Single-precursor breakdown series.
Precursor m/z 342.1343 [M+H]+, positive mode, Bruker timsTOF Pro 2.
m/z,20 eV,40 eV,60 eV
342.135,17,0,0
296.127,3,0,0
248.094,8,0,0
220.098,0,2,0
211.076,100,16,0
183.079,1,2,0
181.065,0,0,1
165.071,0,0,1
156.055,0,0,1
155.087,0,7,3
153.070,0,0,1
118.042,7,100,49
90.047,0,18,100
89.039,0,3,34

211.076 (C14H11O2+) rules the low-energy spectrum, and 90.047 (C7H6+) rules the high-energy one.
What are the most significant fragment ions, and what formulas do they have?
211.076 C14H11O2+; 118.042 C8H6O+; 90.047 C7H6+; 89.039 C7H5+
Deduce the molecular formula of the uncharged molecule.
C19H19NO5
Give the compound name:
4-[4-(phenoxymethyl)benzoyl]morpholine-2-carboxylic acid
Report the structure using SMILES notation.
O=C(O)C1CN(C(=O)c2ccc(COc3ccccc3)cc2)CCO1
